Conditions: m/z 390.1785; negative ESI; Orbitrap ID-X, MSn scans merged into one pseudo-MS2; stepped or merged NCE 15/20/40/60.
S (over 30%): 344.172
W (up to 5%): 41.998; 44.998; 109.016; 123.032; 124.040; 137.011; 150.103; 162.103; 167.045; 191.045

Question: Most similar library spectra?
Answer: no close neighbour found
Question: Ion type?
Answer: [M+HCOO]-
Question: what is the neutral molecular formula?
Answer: C17H23N5O3
Question: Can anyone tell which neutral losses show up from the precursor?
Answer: CH2O2 (formic acid from the adduct) to 344.172
Question: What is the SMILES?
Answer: CCc1nc(C2CCN(C(=O)c3ccc(OC)nc3OC)CC2)n[nH]1
Question: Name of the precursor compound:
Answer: 3-[4-(5-ETHYL-4H-1,2,4-TRIAZOL-3-YL)PIPERIDINE-1-CARBONYL]-2,6-DIMETHOXYPYRIDINE
